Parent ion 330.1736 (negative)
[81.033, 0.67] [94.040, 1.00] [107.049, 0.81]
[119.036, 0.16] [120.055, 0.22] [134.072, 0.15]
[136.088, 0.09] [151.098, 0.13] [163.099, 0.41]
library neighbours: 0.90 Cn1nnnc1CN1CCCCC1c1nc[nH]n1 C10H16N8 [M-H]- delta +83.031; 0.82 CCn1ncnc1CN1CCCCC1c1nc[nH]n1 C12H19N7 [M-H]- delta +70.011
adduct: [M-H]-
formula: C17H22FN5O
smiles: CN(Cc1ccccc1F)C(=O)CN1CCCCC1c1nc[nH]n1
name: N-[(2-fluorophenyl)methyl]-N-methyl-2-[2-(1H-1,2,4-triazol-3-yl)piperidin-1-yl]acetamide
instrument: Bruker timsTOF Pro 2
collision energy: 60 eV
ccs: 189.1
